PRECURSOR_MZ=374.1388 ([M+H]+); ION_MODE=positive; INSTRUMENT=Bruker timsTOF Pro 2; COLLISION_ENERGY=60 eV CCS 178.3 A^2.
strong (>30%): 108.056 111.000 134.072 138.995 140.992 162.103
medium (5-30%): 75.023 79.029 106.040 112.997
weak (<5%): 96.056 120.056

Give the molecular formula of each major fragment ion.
162.103 C9H12N3+, 138.995 C7H4ClO+, 134.072 C7H8N3+, 111.000 C6H4Cl+, 108.056 C5H6N3+, 106.040 C5H4N3+, 79.029 C4H3N2+, 75.023 C6H3+
Identify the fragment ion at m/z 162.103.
C9H12N3+
Molecular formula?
C18H20ClN5O2
Putative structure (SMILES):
c1ccnc(N2CCCC(NC(=O)CNC(=O)c3ccccc3Cl)C2)n1
